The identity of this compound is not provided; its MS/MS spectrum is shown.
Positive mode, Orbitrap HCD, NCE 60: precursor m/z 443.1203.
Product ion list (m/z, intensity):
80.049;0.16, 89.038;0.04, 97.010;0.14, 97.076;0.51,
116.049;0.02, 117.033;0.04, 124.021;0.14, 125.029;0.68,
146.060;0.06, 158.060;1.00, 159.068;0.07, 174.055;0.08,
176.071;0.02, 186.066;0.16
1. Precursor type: [M+H]+
2. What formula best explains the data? C21H22N4O3S2
3. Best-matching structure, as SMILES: Cc1cc(C)n(C(CNS(=O)(=O)c2ccc(-c3coc(C)n3)cc2)c2cccs2)n1
